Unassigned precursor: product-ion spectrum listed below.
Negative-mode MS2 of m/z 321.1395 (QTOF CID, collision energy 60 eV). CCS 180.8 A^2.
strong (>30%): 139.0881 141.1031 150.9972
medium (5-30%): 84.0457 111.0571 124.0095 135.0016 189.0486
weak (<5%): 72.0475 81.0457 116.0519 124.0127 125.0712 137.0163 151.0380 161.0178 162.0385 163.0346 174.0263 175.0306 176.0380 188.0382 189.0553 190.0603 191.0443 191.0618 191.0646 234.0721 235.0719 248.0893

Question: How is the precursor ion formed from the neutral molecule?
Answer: [M-H]-
Question: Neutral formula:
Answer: C15H22N4O2S
Question: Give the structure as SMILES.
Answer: C1(NC(C)=O)CCCN(C(=O)Nc2ccc(SCC)nc2)C1
Question: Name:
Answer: 3-acetamido-N-[6-(ethylsulfanyl)pyridin-3-yl]piperidine-1-carboxamide
